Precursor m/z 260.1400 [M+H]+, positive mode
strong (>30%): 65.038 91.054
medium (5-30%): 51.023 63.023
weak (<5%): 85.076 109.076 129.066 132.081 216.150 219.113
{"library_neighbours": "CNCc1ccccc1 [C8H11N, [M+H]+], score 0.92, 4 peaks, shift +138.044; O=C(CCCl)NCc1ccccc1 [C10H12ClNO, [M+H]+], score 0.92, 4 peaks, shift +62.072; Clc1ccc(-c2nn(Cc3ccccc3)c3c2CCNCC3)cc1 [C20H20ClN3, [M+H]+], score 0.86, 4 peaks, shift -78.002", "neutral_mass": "259.1321", "formula": "C14H17N3O2", "fragments": "91.054 C7H7+, 65.038 C5H5+, 51.023 C4H3+", "smiles": "N#CCC1CN(C(=O)OCc2ccccc2)CCN1", "instrument": "Orbitrap ID-X, MSn scans merged into one pseudo-MS2", "collision_energy": "stepped or merged NCE 20/30/40/60"}
